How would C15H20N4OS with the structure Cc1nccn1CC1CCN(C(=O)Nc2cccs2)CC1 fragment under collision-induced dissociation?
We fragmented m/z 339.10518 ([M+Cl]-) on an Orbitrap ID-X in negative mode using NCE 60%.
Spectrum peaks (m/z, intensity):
    80.97991 ; intensité 17 [C4HS-]
    81.04515 ; intensité 100 [C4H5N2-]
    95.99064 ; intensité 21
    96.99849 ; intensité 38 [C4H3NS-]
    123.98553 ; intensité 31
    303.12836 ; intensité 16 [C15H19N4OS-]
